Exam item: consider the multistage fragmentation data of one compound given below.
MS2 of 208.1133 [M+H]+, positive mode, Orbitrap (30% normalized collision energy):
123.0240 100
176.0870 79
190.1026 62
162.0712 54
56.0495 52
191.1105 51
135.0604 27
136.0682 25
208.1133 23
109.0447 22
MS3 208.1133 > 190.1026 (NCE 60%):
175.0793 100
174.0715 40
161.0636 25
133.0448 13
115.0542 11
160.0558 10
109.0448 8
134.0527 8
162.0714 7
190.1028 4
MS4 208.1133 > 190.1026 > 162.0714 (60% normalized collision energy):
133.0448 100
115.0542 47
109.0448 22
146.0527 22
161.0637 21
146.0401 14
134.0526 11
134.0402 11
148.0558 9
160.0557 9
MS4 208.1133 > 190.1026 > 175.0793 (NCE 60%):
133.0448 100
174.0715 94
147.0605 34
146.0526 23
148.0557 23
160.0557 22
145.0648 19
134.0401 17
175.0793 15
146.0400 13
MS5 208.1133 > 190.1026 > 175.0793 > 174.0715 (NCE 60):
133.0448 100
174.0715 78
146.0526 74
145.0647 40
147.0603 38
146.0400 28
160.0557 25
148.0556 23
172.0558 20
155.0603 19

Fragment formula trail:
C12H15FNO+ -(H2O)-> C12H13FN+ -(C2H4)-> C10H9FN+
C12H15FNO+ -(H2O)-> C12H13FN+ -(CH3)-> C11H10FN+ -(H)-> C11H9FN+
1. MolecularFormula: C12H14FNO
2. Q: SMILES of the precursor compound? CCC(=NO)C(C)=Cc1ccc(F)cc1
